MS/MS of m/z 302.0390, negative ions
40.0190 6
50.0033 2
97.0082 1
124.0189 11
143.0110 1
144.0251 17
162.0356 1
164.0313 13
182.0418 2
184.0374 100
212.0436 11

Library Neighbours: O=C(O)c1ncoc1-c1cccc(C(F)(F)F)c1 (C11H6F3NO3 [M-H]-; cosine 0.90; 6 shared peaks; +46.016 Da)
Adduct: [M+HCOO]-
Neutral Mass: 257.0412
Formula: C10H6F3N3O2
Fragments: 212.0436 C9H5F3N3-
Smiles: O=C(O)c1cn(-c2cccc(C(F)(F)F)c2)nn1
Name: 1-[3-(trifluoromethyl)phenyl]-1H-1,2,3-triazole-4-carboxylic acid
Instrument: Orbitrap ID-X, MSn scans merged into one pseudo-MS2
Collision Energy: merged NCE 15/20/40/60
